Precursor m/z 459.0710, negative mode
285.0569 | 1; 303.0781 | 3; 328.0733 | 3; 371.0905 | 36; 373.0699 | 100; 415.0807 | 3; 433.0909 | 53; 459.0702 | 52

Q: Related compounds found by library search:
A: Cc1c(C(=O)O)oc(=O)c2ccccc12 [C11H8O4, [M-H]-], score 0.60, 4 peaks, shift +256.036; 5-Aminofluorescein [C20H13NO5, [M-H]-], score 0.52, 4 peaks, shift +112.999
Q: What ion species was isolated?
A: [M-H]-
Q: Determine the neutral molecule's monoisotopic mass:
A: 460.0794
Q: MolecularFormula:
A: C25H16O9
Q: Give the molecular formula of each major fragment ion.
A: 373.0699 C22H13O6-, 371.0905 C23H15O5-
Q: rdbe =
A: 18
Q: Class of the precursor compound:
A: Organoheterocyclic compounds > Benzopyrans > 1-benzopyrans
Q: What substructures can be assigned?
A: carboxylic acid; ester; lactone; benzene ring
Q: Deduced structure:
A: O(C(C)=O)c1ccc2c(c1)Oc1cc(OC(C)=O)ccc1C21OC(=O)c2cc(C(=O)O)ccc21
Q: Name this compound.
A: 5-Carboxyfluorescein diacetate
Q: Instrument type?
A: Orbitrap ID-X
Q: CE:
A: 20% (normalized)
